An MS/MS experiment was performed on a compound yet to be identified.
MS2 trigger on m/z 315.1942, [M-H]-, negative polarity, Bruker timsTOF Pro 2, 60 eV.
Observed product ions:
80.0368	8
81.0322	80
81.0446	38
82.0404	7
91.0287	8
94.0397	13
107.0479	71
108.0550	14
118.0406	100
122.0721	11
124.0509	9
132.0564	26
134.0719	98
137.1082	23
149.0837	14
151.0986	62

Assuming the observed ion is [M-H]-, M is 315.1942 + 1.0073 = 316.2015 Da.
Within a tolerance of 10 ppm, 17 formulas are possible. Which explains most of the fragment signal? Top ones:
C16H24N6O +1.0 ppm, 100%
C13H25FN6O2 -2.6 ppm, 78%
C14H29N4O2P -4.2 ppm, 78%
C15H28N2O5 +5.2 ppm, 77%
C13H28N6OS -9.7 ppm, 78%
Formula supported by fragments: C16H24N6O, +1.0 ppm, RDBE 8.
Explained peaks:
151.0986 C7H11N4-, loss of C9H12N2O
149.0837 C7H9N4-, loss of C9H14N2O
137.1082 C8H13N2-, loss of C8H10N4O
134.0719 C7H8N3-, loss of C9H15N3O
132.0564 C7H6N3-, loss of C9H17N3O
118.0406 C6H4N3-, loss of C10H19N3O
81.0446 C4H5N2-, loss of C12H18N4O
Candidate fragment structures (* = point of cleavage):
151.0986 *N1CCCCC1c1nc[nH]n1
149.0837 *N1CCCCC1c1nc[nH]n1
137.1082 *c1cn(C(C)(C)C)nc1C
134.0719 *CCCCC(*)c1nc[nH]n1
Solution: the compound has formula C16H24N6O and SMILES Cc1nn(C(C)(C)C)cc1C(=O)N1CCCCC1c1nc[nH]n1.
